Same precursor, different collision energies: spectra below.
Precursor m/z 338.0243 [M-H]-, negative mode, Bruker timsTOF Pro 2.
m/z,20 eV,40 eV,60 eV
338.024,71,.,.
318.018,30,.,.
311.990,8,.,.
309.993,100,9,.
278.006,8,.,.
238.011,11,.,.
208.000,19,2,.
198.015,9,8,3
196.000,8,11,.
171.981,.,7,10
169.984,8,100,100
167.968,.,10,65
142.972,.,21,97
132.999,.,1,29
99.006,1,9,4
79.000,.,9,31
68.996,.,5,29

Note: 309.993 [C11H8ClF3NO2S-] is the top peak at low CE, replaced by 169.984 [C7H5ClNS-] once the energy is high.
1. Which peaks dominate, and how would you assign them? 318.018 C13H11ClF2NO2S-, 309.993 C11H8ClF3NO2S-, 208.000 C10H7ClNS-, 169.984 C7H5ClNS-, 167.968 C7H3ClNS-, 132.999 C7H3NS-, 79.000 C2HF2O-, 68.996 CF3-
2. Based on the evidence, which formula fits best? C13H13ClF3NO2S
3. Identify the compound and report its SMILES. O=C(COCC(F)(F)F)NC1CCSc2ccc(Cl)cc21
4. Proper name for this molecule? N-(6-chloro-3,4-dihydro-2H-1-benzothiopyran-4-yl)-2-(2,2,2-trifluoroethoxy)acetamide
